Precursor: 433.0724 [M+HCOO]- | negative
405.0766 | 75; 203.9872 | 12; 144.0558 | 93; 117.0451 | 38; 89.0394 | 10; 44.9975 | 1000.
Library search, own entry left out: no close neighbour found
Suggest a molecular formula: C18H17ClN4O2S
Give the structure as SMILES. Cc1ccc(Cl)cc1S(=O)(=O)N1CC(n2cc(-c3ccccc3)nn2)C1
MS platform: Orbitrap ID-X, MSn scans merged into one pseudo-MS2
Which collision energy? merged NCE 15/20/40/60
